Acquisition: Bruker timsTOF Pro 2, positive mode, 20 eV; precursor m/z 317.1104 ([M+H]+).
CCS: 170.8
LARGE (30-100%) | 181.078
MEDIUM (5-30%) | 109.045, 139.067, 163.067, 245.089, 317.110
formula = C17H14F2N2O2
smiles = O=C1CCN(C(=O)Cc2cccc(F)c2)c2ccc(F)cc2N1
name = 8-fluoro-5-[2-(3-fluorophenyl)acetyl]-2,3,4,5-tetrahydro-1H-1,5-benzodiazepin-2-one
